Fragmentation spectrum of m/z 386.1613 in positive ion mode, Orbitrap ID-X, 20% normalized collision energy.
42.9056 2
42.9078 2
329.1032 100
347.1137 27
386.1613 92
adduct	[M+H]+
formula	C22H19N5O2
fragments	329.1032 C19H13N4O2+
groups	amide, ketone, nitrile, benzene ring, pyrazole
smiles	n1cc(C(=O)c2cccc(C#N)c2)c(N)n1-c1cc(C(=O)NC2CC2)ccc1C
name	Acumapimod
